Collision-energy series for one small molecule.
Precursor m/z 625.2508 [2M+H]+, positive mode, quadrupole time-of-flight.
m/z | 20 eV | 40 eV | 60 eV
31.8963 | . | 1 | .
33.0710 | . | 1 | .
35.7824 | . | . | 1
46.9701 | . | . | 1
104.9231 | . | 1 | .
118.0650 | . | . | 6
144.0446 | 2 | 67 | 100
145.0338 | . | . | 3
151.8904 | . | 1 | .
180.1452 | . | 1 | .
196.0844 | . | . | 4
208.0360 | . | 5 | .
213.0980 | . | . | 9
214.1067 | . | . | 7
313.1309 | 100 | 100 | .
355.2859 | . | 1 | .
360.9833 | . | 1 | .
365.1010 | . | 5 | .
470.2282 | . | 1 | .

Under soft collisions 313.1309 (C16H17N4O3+) leads; under hard collisions 144.0446 (C9H6NO+) leads.
Neutral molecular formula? C16H16N4O3
Structure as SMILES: O=C(NC1COCC1Oc1cn[nH]c1)c1ccc2cc[nH]c2c1
